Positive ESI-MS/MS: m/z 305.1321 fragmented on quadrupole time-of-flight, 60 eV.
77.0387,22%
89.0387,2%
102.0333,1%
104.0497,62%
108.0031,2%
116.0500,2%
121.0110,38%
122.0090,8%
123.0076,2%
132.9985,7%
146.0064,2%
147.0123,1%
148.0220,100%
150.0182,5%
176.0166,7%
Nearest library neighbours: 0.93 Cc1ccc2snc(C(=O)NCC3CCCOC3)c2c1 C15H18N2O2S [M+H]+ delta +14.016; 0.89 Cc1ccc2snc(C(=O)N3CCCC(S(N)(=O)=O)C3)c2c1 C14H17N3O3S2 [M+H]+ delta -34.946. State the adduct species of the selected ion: [M+H]+. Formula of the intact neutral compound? C16H20N2O2S. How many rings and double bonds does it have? 8. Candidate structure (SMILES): CCOCC1CCN(C(=O)c2nsc3ccc(C)cc23)C1.
